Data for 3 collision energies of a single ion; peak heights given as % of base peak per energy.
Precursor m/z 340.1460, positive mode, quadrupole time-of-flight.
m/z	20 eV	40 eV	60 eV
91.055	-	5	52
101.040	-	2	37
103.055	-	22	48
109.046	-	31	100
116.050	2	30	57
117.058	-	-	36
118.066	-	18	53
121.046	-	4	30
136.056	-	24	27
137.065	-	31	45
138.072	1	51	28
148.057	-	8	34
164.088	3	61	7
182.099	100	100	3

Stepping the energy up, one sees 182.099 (C10H13FNO+) lose its lead to 109.046 (C7H6F+).
Adduct: [M+H]+
Which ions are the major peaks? 182.099 C10H13FNO+, 164.088 C10H11FN+, 148.057 C9H7FN+, 138.072 C8H9FN+, 137.065 C8H8FN+, 136.056 C8H7FN+, 121.046 C8H6F+, 109.046 C7H6F+
Formula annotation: C19H18FN3O2
Structure, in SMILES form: c1cc(C#N)ccc1CNC(=O)N1CCOC(c2ccccc2F)C1
